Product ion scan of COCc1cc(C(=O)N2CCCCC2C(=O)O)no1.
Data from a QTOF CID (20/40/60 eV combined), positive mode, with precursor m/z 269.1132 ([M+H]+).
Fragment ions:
84.082;51 "C5H10N+"
110.061;86 "C6H8NO+"
140.035;352 "C6H6NO3+"
158.046;22
163.088;42 "C9H11N2O+"
191.082;31 "C10H11N2O2+"
195.114;21 "C10H15N2O2+"
223.108;999 "C11H15N2O3+"
CCS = 159.4
